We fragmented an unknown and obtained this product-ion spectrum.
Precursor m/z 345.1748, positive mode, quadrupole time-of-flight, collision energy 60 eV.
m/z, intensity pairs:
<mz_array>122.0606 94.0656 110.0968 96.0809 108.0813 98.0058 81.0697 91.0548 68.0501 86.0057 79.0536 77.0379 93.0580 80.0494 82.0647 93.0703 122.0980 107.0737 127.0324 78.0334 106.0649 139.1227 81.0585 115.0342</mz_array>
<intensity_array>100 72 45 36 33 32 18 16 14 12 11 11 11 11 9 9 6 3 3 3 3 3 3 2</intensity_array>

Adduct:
[M+H]+
What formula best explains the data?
C18H24N4OS
Candidate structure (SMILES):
c1csc(CN(Cc2nc(C)ccc2O)C2CC23CCNCC3)n1
